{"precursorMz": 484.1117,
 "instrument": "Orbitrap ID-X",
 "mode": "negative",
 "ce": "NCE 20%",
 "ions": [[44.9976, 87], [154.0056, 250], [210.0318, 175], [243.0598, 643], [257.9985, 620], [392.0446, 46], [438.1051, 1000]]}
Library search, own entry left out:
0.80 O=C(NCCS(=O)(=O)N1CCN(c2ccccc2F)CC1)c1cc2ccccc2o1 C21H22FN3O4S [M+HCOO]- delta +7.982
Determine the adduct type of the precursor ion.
[M+HCOO]-
Anyone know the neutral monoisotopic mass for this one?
439.1133
Neutral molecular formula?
C20H23ClFN3O3S
Annotated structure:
O=C(NCCCS(=O)(=O)N1CCN(c2ccc(F)cc2)CC1)c1ccc(Cl)cc1
